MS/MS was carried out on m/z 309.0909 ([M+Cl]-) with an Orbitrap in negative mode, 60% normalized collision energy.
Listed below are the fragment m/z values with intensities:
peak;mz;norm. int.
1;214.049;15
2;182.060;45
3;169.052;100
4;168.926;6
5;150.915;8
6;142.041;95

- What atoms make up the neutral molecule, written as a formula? C17H14N4
- Best-matching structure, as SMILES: c1nc(NCCc2ccccc2)c2cc(C#N)ccc2n1
- What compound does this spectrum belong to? Senexin A
